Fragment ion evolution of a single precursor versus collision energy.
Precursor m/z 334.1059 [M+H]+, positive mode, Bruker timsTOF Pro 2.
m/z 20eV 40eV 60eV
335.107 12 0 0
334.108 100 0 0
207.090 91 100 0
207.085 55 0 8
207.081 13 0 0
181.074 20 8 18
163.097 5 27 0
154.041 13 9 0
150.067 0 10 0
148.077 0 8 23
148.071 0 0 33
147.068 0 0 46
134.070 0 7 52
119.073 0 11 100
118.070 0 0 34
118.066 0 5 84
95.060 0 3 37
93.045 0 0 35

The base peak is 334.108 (C15H17ClN5O2+) when the collision energy is low and 119.073 (C8H9N+) when it is high.
1. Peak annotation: 154.041 C8H9ClN+, 119.073 C8H9N+, 118.066 C8H8N+
2. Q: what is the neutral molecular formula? C15H16ClN5O2
3. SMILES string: Cn1c(=O)c2c(ncn2CCNc2ccc(Cl)cc2)n(C)c1=O
